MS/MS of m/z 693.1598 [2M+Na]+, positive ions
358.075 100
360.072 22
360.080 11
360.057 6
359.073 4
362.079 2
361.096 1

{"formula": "C16H18ClN3OS", "fragments": "358.075 C16H18ClN3NaOS+", "rdbe": "9", "instrument": "Bruker timsTOF Pro 2", "collision_energy": "20/40 eV combined", "ccs": "266.1"}
